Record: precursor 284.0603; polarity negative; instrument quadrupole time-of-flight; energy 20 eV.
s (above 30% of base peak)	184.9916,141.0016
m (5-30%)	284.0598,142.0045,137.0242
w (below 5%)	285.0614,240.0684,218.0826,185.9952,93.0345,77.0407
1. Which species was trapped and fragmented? [M-H]-
2. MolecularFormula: C12H15NO5S
3. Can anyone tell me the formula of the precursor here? C12H14NO5S-
4. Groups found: carboxylic acid, alcohol, sulfonamide, benzene ring
5. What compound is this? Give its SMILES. C1N(S(=O)(=O)c2ccc(C(=O)O)cc2)CC1(O)CC
